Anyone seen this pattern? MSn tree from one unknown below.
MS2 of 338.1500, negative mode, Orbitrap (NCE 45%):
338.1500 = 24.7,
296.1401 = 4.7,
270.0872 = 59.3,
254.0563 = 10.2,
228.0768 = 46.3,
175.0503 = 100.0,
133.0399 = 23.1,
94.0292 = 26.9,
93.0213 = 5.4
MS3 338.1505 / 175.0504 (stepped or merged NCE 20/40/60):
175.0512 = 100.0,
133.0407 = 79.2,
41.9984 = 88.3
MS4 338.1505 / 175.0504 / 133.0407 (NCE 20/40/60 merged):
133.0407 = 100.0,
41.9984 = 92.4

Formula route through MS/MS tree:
C19H20N3O3-, minus C10H13NO gives C9H7N2O2-, minus C2H2O gives C7H5N2O-
- So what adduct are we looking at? [M-H]-
- Give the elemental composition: C19H21N3O3
- SMILES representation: CC(=O)Nc1cccc(NC(=O)c2ccnc(OC3CCCC3)c2)c1
